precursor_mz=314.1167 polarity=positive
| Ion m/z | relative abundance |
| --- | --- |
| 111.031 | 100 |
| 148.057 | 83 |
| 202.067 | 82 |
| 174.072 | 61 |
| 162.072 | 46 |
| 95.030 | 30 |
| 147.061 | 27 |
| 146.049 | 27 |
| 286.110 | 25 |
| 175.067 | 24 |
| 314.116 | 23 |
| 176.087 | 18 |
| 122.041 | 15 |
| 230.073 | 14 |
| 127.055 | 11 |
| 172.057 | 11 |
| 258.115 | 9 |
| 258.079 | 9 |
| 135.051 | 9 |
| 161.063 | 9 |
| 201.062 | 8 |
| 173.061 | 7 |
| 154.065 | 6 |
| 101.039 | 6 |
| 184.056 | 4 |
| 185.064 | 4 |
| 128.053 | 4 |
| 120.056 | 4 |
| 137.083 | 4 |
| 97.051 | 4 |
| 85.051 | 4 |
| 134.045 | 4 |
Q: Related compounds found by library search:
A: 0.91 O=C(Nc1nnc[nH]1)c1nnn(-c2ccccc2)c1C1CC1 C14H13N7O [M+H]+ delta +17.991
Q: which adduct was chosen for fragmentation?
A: [M+H]+
Q: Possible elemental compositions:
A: C14H12FN7O (+2.2 ppm), C21H15NO2 (-2.7 ppm), C13H16FN3O5 (+6.5 ppm); 46 CHNOPSFCl formulas within 10 ppm
Q: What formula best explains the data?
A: C14H12FN7O
Q: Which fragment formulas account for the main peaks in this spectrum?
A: 230.073 C12H9FN3O+, 120.056 C6H6N3+, 111.031 C3H3N4O+, 95.030 C6H4F+, 85.051 C2H5N4+
Q: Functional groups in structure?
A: amide; benzene ring; aryl fluoride
Q: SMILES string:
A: O=C(Nc1nnc[nH]1)c1nnn(-c2ccc(F)cc2)c1C1CC1
Q: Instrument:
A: Bruker timsTOF Pro 2
Q: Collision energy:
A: 20/40/60 eV combined
Q: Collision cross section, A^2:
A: 175.5
